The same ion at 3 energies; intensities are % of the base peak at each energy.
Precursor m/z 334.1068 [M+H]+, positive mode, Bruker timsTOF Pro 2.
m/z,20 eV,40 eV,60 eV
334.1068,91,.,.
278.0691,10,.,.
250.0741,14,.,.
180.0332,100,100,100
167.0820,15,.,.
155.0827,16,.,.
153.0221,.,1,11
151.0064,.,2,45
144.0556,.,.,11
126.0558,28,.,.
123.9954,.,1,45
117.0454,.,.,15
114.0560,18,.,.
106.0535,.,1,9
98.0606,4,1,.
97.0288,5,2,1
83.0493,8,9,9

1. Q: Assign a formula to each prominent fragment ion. 250.0741 C12H13ClN3O+; 180.0332 C8H7ClN3+; 167.0820 C8H11N2O2+; 155.0827 C7H11N2O2+; 153.0221 C7H6ClN2+; 151.0064 C7H4ClN2+; 144.0556 C8H6N3+; 126.0558 C6H8NO2+
2. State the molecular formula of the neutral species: C15H16ClN5O2
3. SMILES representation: Cc1noc(C2OCCC2CNc2nc(C)c(C#N)cc2Cl)n1
